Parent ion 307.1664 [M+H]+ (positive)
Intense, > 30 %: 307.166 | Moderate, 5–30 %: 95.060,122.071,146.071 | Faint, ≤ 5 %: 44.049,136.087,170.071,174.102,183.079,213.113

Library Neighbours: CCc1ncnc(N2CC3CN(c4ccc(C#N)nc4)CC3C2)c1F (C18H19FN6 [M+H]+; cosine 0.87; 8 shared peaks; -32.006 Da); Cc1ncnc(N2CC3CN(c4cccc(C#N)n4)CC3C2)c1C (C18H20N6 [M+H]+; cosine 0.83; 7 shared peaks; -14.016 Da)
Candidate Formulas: C17H18N6 (-0.6 ppm), C19H21F3 (-1.3 ppm), C15H27ClO4 (-2.2 ppm), C14H24F2N2OS (+4.5 ppm); 12 CHNOPSFCl formulas within 5 ppm
Formula: C17H18N6
Fragments: 146.071 C8H8N3+; 122.071 C6H8N3+; 95.060 C5H7N2+
Groups: nitrile; pyridine; pyrrolidine; pyrimidine
Smiles: Cc1cncnc1N1CC2CN(c3cccnc3C#N)CC2C1
Instrument: Orbitrap ID-X
Collision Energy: NCE 20/60 merged
